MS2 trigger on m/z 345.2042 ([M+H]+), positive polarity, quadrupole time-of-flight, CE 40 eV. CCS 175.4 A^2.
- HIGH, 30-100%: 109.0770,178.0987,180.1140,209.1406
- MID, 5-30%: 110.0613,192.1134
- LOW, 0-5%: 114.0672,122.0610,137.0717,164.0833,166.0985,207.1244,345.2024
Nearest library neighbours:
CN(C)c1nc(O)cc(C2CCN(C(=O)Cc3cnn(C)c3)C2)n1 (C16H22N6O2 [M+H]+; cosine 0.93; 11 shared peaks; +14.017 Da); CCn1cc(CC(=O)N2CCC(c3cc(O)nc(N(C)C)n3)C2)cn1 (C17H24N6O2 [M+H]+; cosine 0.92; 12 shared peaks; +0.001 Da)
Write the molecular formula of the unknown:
C17H24N6O2
Composition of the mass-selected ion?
C17H25N6O2+
Neutral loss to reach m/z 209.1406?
C7H8N2O
Annotation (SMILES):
Cc1c(CC(=O)N2CCC(c3cc(O)nc(N(C)C)n3)C2)cnn1C
